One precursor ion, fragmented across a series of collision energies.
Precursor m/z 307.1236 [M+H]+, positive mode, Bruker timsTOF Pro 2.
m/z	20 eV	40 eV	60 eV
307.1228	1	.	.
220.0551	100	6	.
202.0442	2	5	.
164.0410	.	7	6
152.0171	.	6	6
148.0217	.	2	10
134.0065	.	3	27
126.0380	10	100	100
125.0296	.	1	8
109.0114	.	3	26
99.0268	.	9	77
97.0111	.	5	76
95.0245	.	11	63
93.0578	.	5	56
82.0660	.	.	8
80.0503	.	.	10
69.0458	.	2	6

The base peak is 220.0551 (C10H10N3OS+) when the collision energy is low and 126.0380 (C6H8NS+) when it is high.
1. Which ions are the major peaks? 220.0551 C10H10N3OS+, 148.0217 C8H6NS+, 134.0065 C7H4NS+, 126.0380 C6H8NS+, 109.0114 C6H5S+, 99.0268 C5H7S+, 97.0111 C5H5S+, 95.0245 C4H3N2O+
2. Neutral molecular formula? C14H18N4O2S
3. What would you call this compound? N-[2-(morpholin-4-yl)-2-(thiophen-2-yl)ethyl]-1H-imidazole-2-carboxamide
4. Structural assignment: O=C(NCC(c1cccs1)N1CCOCC1)c1ncc[nH]1
